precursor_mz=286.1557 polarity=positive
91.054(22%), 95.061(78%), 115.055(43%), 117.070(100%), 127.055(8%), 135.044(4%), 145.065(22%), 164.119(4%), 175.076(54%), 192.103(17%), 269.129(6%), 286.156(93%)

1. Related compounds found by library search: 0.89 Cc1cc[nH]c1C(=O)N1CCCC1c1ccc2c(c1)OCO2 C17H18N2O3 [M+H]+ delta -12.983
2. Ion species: [M+H]+
3. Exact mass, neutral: 285.1477
4. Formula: C16H19N3O2
5. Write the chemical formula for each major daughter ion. 175.076 C11H11O2+, 117.070 C9H9+, 95.061 C5H7N2+
6. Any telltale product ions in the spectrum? 91.054 = benzyl/tropylium
7. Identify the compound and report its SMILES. Cc1c[nH]nc1CN1CCCC1c1ccc2c(c1)OCO2
8. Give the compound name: 3-{[2-(1,3-dioxaindan-5-yl)pyrrolidin-1-yl]methyl}-4-methyl-1H-pyrazole
9. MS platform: Bruker timsTOF Pro 2
10. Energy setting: 20/40/60 eV combined
11. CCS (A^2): 166.2
